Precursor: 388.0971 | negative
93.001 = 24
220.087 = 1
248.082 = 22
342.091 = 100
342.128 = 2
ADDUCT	[M+HCOO]-
CANDIDATE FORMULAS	C17H17N3O3S (-0.5 ppm), C14H15F2N3O5 (+2.7 ppm), C12H20F3N3OS2 (-3.2 ppm), C19H18ClNO3 (+4.0 ppm); 39 CHNOPSFCl formulas within 5 ppm
FORMULA	C17H17N3O3S
FRAGMENTS	342.091 C17H16N3O3S-; 248.082 C15H10N3O-; 93.001 C2H5O2S-
SMILES	CS(=O)(=O)CC(=O)NCc1ccc(-n2cnc3ccccc32)cc1
INSTRUMENT	Orbitrap ID-X
COLLISION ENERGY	NCE 15%
